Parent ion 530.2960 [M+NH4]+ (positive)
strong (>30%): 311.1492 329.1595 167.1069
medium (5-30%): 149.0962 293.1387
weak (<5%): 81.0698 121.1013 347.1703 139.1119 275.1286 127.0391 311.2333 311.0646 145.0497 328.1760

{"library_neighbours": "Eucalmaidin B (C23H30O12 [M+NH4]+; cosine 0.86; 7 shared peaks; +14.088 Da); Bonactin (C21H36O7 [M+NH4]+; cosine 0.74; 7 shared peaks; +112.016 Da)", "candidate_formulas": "C26H40O10 (+0.1 ppm), C20H36N10O4S (-3.9 ppm), C20H42ClN6O5P (-4.1 ppm); 111 CHNOPSFCl formulas within 5 ppm", "formula": "C26H40O10", "precursor_ion": "C26H44NO10+", "class": "Lipids and lipid-like molecules > Saccharolipids", "np_class": "Terpenoids / Sesquiterpenoids / Germacrane sesquiterpenoids", "smiles": "CC(C)(O)C1CC=C(C(=O)OCC2OC(OC(=O)C3=CCC(C(C)(C)O)CC3)C(O)C(O)C2O)CC1", "name": "Cuniloside B", "instrument": "Orbitrap ID-X", "collision_energy": "15% (normalized)"}
